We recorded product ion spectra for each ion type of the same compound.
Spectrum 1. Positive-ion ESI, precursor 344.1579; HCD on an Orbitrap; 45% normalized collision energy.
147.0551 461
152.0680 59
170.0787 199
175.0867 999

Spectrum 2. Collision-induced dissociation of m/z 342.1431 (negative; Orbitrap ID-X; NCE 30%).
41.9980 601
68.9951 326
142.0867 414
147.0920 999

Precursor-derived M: 343.1506 from 344.1579 as [M+H]+; 343.1504 from 342.1431 as [M-H]-.
formula	C16H20F3N3O2
fragments	from the [M-H]- precursor, 68.9951 CF3-; 41.9980 CNO-
name	N-(5-cyclobutylpyridin-2-yl)-4-hydroxy-4-(trifluoromethyl)piperidine-1-carboxamide
smiles	O=C(Nc1ccc(C2CCC2)cn1)N1CCC(O)(C(F)(F)F)CC1
